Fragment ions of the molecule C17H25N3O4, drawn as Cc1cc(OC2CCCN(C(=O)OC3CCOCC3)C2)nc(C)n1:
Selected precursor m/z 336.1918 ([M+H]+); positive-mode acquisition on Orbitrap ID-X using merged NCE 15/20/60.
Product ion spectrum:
+ [≤ 5 %] at m/z 209.1284,70.0648 [C4H8N+],96.0804 [C6H10N+].
++ [5–30 %] at m/z 125.0707 [C6H9N2O+],67.0539 [C5H7+],336.1916 [C17H26N3O4+],57.0696 [C4H9+],98.0960 [C6H12N+],168.1383 [C10H18NO+],56.0492 [C3H6N+],85.0645 [C5H9O+],55.0540 [C4H7+],43.0177 [C2H3O+],84.0440 [C4H6NO+].
+++ [> 30 %] at m/z 212.1282 [C11H18NO3+],128.0704 [C6H10NO2+],84.0804 [C5H10N+].
